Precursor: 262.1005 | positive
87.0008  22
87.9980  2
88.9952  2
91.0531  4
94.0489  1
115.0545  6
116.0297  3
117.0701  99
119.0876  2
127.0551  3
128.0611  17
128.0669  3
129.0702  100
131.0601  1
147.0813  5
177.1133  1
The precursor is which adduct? [M+H]+. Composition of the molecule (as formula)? C13H15N3OS. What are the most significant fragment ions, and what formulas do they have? 129.0702 C10H9+, 128.0611 C10H8+, 117.0701 C9H9+, 115.0545 C9H7+, 87.0008 C2H3N2S+. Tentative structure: C(O)C1(NCc2nncs2)Cc2ccccc2C1. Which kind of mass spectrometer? Bruker timsTOF Pro 2. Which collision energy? 40 eV. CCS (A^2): 157.8.
